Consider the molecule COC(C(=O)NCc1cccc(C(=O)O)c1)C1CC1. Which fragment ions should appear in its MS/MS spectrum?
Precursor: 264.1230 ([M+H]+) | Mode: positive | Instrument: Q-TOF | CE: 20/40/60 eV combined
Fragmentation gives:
HIGH (30-100%) at m/z 135.0448	232.0973.
MID (5-30%) at m/z 77.0388	107.0489	89.0382	85.0639	91.0548	214.0883.
CCS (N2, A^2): 161.2
